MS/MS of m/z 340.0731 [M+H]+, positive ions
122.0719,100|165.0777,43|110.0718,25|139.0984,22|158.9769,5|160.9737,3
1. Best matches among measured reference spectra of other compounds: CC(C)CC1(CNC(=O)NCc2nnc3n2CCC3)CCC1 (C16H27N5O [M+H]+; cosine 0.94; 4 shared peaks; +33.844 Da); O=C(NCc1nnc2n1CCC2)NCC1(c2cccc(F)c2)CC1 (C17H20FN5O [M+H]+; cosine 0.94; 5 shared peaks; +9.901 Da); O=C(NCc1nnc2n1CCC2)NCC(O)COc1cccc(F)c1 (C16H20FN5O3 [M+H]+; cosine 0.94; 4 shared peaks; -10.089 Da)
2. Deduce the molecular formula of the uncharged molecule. C14H15Cl2N5O
3. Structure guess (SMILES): O=C(NCc1ccc(Cl)cc1Cl)NCc1nnc2n1CCC2
4. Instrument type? Bruker timsTOF Pro 2
5. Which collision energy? 40 eV
6. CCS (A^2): 180.1
